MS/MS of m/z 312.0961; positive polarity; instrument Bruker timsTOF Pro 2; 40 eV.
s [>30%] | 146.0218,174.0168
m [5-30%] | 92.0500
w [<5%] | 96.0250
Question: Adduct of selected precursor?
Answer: [M+H]+
Question: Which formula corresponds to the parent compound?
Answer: C14H12F3N3O2
Question: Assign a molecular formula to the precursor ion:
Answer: C14H13F3N3O2+
Question: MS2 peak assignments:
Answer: 174.0168 C7H3F3NO+; 146.0218 C6H3F3N+; 92.0500 C6H6N+
Question: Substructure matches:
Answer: amide, methoxy, pyridine, trifluoromethyl
Question: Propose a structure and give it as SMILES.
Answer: COc1ncc(C)cc1NC(=O)c1cccnc1C(F)(F)F
Question: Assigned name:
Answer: N-(2-methoxy-5-methylpyridin-3-yl)-2-(trifluoromethyl)pyridine-3-carboxamide
